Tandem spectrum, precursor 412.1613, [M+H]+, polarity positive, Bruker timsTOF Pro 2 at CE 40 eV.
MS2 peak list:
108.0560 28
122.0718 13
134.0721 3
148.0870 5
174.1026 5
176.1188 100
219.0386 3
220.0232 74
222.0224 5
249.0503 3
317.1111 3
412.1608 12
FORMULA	C21H22FN5OS
SMILES	O=C(NCC1CCN(c2ncccn2)CC1)c1csc(Cc2ccccc2F)n1
